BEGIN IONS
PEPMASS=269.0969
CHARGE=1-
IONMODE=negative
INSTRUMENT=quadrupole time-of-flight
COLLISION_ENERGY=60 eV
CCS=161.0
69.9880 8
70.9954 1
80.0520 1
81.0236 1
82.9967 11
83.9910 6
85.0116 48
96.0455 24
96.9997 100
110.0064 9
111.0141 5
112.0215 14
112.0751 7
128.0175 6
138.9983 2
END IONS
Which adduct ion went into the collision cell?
[M-H]-
What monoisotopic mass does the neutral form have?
270.1038
Candidate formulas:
C12H18N2O3S (+1.3 ppm), C11H20ClFO4 (+2.8 ppm), C13H19O4P (+7.7 ppm), C14H16F2O3 (-9.5 ppm); 28 CHNOPSFCl formulas within 10 ppm
Suggest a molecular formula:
C12H18N2O3S
Write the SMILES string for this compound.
O=C(O)CCC(C)(C)NC(=O)CCc1cscn1
